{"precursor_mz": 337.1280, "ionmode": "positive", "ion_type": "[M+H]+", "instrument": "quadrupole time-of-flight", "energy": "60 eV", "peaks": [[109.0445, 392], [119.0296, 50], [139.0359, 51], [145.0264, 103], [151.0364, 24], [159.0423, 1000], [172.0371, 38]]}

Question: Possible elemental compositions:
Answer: C16H15F3N4O (+2.8 ppm), C15H25FO3S2 (-6.5 ppm), C9H12F4N10 (+7.3 ppm), C10H20ClF3N4O3 (+9.3 ppm), C16H21ClN4S (+9.5 ppm); 68 CHNOPSFCl formulas within 10 ppm
Question: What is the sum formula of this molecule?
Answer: C16H15F3N4O
Question: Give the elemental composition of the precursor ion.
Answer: C16H16F3N4O+
Question: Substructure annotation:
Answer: benzene ring, pyrazole, trifluoromethyl
Question: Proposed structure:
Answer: Cc1cc(-c2nc(C(C)(C)c3cccc(C(F)(F)F)c3)no2)n[nH]1
